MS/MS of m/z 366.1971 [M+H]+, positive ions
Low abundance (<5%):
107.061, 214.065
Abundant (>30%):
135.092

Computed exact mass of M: 365.1885. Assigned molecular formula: C17H27N5O2S. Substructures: sulfonamide, imidazole, pyrazole. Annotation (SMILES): CC(C)Cn1nc(C)c(S(=O)(=O)NCc2cn3c(n2)CCCC3)c1C. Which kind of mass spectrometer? Bruker timsTOF Pro 2. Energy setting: 40 eV. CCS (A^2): 195.0.
